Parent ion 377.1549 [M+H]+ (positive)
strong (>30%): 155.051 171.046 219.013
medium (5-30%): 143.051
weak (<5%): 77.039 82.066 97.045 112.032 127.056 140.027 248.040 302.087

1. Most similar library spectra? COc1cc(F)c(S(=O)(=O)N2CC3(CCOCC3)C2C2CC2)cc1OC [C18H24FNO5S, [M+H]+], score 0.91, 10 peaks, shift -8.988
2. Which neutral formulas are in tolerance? C24H21FO3 (+0.4 ppm), C16H25FN2O5S (+2.1 ppm), C19H19F3N4O (-9.2 ppm); 111 CHNOPSFCl formulas within 10 ppm
3. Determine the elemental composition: C16H25FN2O5S
4. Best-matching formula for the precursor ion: C16H26FN2O5S+
5. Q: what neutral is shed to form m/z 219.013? C8H18N2O
6. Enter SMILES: COc1cc(F)c(S(=O)(=O)N2CCC(N(C)CCO)CC2)cc1OC
7. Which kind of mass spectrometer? Bruker timsTOF Pro 2
8. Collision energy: 40 eV
9. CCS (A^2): 183.6
